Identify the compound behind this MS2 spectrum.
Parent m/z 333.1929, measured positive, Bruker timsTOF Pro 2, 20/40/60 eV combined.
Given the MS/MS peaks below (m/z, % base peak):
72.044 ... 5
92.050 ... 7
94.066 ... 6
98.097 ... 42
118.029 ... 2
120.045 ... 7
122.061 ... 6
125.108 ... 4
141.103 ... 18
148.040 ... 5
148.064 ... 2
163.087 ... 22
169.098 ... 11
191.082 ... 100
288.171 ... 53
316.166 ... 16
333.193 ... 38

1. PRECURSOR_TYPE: [M+H]+
2. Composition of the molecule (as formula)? C17H24N4O3
3. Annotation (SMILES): Cc1nc(C(=O)N(C)C)ccc1C(=O)N1CCC(C)CC1C(N)=O
